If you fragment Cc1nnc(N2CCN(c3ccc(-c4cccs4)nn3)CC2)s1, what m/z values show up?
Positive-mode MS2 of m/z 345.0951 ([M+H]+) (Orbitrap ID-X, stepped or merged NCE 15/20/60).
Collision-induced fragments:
{"peaks": [[99.0010, 3, "C3H3N2S+"], [142.0434, 10, "C5H8N3S+"], [161.0168, 7, "C8H5N2S+"], [168.0590, 3, "C7H10N3S+"], [177.0482, 4], [204.0591, 34, "C10H10N3S+"], [230.0749, 14, "C12H12N3S+"], [345.0947, 100, "C15H17N6S2+"]]}
